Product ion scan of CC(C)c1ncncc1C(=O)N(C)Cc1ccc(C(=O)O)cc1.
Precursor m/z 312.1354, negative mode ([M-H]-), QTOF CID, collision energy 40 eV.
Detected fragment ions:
mz,intensity
93.046,20
121.077,100
178.099,82
